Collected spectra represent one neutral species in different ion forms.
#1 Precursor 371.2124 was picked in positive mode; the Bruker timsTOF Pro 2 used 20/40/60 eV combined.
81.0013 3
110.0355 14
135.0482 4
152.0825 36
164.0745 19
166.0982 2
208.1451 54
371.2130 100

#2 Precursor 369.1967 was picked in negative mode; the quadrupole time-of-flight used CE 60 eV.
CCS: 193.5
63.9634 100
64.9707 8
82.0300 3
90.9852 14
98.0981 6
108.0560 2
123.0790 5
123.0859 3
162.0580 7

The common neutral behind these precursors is 370.2051 from 371.2124 as [M+H]+, 370.2040 from 369.1967 as [M-H]-.
- Empirical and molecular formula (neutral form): C17H30N4O3S
- What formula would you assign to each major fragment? from the [M+H]+ precursor, 208.1451 C11H18N3O+; 164.0745 C6H14NO2S+; 152.0825 C7H10N3O+; 135.0482 C5H11O2S+; 81.0013 CH5O2S+
- What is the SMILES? CC(C)Cn1ncc(NC(=O)N2CCS(=O)(=O)CC(C)C2)c1C(C)C
